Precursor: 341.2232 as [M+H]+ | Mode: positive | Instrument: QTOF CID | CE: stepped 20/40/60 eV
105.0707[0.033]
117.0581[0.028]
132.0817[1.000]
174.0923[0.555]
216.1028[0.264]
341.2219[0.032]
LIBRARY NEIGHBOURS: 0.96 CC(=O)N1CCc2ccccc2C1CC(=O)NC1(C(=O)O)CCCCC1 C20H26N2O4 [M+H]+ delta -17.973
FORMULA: C21H28N2O2
SMILES: CC(=O)N1CCc2ccccc2C1CC(=O)N(C1CCCC1)C1CC1
